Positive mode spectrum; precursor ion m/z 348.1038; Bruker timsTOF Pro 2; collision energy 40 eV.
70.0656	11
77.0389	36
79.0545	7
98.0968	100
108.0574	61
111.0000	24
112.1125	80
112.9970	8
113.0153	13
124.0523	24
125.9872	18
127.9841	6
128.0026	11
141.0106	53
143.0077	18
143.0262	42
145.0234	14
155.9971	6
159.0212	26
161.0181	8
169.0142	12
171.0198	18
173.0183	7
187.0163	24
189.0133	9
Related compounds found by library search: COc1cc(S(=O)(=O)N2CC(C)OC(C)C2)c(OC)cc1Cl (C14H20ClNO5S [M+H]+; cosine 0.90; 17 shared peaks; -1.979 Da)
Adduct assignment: [M+H]+
Neutral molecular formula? C15H22ClNO4S
What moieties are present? methoxy, sulfonamide, benzene ring, piperidine, aryl chloride
Structural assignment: COc1cc(S(=O)(=O)N2CC(C)CC(C)C2)c(OC)cc1Cl
